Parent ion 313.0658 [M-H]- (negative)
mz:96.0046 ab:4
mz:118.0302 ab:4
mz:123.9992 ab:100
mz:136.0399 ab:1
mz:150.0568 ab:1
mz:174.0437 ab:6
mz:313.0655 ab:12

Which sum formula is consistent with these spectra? C16H14N2O3S. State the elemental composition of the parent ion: C16H13N2O3S-. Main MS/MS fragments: 174.0437 C9H6N2O2-; 123.9992 C6H4OS-; 96.0046 C5H4S-. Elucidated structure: COc1ccccc1-c1nnc(CSc2ccccc2O)o1. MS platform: Bruker timsTOF Pro 2. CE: stepped 20/40/60 eV. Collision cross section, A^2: 169.5.
